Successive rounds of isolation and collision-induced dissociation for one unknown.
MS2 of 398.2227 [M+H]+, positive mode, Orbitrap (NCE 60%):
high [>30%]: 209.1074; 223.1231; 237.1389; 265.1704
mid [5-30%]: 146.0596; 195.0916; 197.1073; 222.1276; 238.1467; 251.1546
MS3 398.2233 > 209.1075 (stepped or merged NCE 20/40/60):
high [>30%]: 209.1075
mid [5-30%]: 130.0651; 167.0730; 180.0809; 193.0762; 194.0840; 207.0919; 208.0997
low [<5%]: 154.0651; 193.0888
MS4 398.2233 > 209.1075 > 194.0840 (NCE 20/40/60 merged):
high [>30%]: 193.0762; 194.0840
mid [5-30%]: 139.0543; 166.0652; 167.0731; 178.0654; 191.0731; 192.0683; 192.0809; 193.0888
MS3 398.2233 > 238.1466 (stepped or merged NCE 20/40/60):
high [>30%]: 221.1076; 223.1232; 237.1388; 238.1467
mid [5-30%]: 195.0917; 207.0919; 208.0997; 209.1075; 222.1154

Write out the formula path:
C26H28N3O+ -(C12H15NO)-> C14H13N2+ -(CH3)-> C13H10N2+
C26H28N3O+ -(C10H10NO)-> C16H18N2+
formula: C26H27N3O
smiles: c12cc[nH]c1ccc(OCCN1CCC(C)(C)c3cc(-c4cccnc4)ccc31)c2
name: STAT5-IN-2
